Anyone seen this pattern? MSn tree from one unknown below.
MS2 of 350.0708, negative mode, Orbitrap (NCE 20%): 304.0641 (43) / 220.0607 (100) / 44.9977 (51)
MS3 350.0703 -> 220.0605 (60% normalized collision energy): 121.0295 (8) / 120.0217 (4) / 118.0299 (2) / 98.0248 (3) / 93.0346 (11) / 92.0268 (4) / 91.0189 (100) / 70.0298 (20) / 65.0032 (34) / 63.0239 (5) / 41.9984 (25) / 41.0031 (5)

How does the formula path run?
C16H16NO6S- -(C5H6O2S)-> C11H10NO4-
Which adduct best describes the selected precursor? [M+HCOO]-
Chemical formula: C15H15NO4S
Molecular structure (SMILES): C1Oc2ccc(C(=O)NCC(C)(O)c3cccs3)cc2O1
